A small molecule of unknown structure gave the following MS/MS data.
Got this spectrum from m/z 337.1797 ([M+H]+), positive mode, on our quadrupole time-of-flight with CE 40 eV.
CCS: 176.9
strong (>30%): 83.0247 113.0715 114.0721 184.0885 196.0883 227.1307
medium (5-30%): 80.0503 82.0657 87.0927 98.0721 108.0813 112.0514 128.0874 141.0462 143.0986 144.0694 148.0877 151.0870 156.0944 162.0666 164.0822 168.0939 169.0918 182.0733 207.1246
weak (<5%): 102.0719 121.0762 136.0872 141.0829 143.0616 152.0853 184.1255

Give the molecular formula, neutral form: C15H21FN6O2. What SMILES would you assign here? Cc1nnc(N2CC(F)CC2CN(C)Cc2nc(C3CC3)no2)o1.
